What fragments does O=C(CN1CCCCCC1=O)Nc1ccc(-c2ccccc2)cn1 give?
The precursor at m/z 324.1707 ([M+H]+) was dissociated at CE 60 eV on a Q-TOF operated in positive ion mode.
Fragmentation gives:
[79.0543,3] <C6H7+>;[81.0698,7] <C6H9+>;[98.0969,100] <C6H12N+>;[126.0920,15] <C7H12NO+>;[127.0548,10];[128.0515,5];[154.0657,17] <C11H8N+>;[171.0924,18] <C11H11N2+>
CCS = 182.6
